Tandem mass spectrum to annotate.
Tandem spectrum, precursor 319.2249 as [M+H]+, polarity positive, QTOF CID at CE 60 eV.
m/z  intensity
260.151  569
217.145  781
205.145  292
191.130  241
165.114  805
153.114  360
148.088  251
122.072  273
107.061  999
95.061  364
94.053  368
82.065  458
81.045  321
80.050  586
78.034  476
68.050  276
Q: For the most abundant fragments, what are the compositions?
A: 260.151 C13H18N5O+, 217.145 C12H17N4+, 165.114 C8H13N4+, 107.061 C6H7N2+, 94.053 C5H6N2+, 82.065 C5H8N+, 80.050 C5H6N+, 78.034 C5H4N+
Q: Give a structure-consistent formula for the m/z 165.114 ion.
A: C8H13N4+
Q: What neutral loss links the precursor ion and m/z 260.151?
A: C3H9N
Q: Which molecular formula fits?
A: C16H26N6O
Q: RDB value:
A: 7
Q: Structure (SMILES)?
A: CCc1nnc(N2CCC3C(C2)NC(=O)N3C(C)C)nc1CC
